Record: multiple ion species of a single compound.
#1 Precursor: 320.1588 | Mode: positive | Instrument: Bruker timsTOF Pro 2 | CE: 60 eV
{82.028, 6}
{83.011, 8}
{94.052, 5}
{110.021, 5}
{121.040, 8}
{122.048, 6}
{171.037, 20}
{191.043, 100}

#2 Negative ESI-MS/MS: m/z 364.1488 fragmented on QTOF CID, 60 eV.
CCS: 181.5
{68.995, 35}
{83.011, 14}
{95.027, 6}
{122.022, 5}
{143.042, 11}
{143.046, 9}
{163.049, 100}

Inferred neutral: 319.1515 from 320.1588 as [M+H]+, 319.1506 from 364.1488 as [M+HCOO]-
formula: C14H20F3N3O2
fragments: from the [M+H]+ precursor, 191.043 C7H6F3N2O+, 171.037 C7H5F2N2O+, 94.052 C5H6N2+, 83.011 C2H2F3+
smiles: COC1(C(C)NC(=O)c2cn(CC(F)(F)F)nc2C)CCC1
